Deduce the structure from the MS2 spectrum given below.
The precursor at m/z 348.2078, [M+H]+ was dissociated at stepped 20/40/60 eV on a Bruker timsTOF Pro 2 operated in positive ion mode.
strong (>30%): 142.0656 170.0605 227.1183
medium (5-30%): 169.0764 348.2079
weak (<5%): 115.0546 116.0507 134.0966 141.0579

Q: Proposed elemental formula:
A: C22H25N3O
Q: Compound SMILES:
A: c12ncccc1cccc2CC(=O)NCCCN(CC)c1ccccc1
Q: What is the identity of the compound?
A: N-{3-[ethyl(phenyl)amino]propyl}-2-(quinolin-8-yl)acetamide
